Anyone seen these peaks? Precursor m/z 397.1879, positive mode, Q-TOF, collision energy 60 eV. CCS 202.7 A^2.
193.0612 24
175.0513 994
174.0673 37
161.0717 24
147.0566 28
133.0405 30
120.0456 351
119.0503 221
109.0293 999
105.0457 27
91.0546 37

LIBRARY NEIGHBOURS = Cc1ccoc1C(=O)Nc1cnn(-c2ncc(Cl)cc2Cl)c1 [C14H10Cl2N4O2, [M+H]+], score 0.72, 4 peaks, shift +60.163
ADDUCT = [M+H]+
FORMULA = C21H24N4O4
RDBE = 12
SMILES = Cc1ccc(C(=O)N2CCC(C)(CNC(=O)c3cc(-c4ccc(C)o4)n[nH]3)C2)o1
